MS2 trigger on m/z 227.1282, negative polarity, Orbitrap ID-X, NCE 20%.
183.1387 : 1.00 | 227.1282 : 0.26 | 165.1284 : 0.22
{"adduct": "[M-H]-", "neutral_mass": "228.1362", "candidate_formulas": "C13H21FS (+3.0 ppm), C12H20O4 (-3.0 ppm)", "formula": "C12H20O4", "fragments": "183.1387 C11H19O2-; 165.1284 C11H17O-", "class": "Lipids and lipid-like molecules > Fatty Acyls > Fatty acids and conjugates", "np_class": "Fatty acids; Fatty Acids and Conjugates; Dicarboxylic acids", "smiles": "O=C(O)C=CCCCCCCCCC(=O)O", "name": "Traumatic acid", "reported_from": "Meehania urticifolia"}
